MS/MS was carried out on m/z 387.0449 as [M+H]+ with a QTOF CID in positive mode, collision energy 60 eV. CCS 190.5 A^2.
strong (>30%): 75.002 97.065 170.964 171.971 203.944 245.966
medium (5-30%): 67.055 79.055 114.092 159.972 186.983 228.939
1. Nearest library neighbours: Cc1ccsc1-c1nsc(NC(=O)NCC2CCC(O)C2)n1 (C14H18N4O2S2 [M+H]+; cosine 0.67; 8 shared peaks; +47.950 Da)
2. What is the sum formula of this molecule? C15H16Cl2N4O2S
3. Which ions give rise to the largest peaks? 245.966 C8H6Cl2N3S+, 228.939 C8H3Cl2N2S+, 97.065 C6H9O+
4. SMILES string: NC(C(=O)Nc1nnc(-c2c(Cl)cccc2Cl)s1)C1CCOCC1
